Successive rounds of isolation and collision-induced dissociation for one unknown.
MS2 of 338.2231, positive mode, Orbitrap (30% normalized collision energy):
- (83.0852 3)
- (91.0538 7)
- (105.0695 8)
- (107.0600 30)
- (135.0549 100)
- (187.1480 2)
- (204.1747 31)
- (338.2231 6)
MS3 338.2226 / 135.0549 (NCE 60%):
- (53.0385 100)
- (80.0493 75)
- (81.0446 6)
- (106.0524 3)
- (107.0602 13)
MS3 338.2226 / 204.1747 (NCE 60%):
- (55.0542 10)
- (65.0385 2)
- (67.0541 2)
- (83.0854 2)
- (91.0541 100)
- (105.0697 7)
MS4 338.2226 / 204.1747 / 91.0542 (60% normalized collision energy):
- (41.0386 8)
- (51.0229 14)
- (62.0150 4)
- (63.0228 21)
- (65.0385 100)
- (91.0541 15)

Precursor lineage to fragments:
C21H28N3O+, minus C14H21N gives C7H7N2O+
C21H28N3O+, minus C7H6N2O gives C14H22N+, minus C7H15N gives C7H7+
ADDUCT: [M+H]+
FORMULA: C21H27N3O
SMILES: O=C(NCC1(Cc2ccccc2)CCCCC1)C1CC1c1c[nH]cn1
